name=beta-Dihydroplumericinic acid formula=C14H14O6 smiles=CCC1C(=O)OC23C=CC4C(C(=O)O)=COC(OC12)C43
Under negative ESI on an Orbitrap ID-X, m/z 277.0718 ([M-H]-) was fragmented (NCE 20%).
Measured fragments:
| Ion m/z | Rel. Int. (%) |
| ---: | ---: |
| 44.9978 | 3.2 |
| 143.0863 | 3.4 |
| 146.0370 | 4.7 |
| 159.0812 | 2.0 |
| 161.0968 | 11.7 |
| 171.0812 | 8.2 |
| 187.0758 | 8.6 |
| 189.0914 | 100.0 |
| 215.0704 | 4.0 |
| 233.0808 | 21.1 |
| 277.0702 | 27.1 |
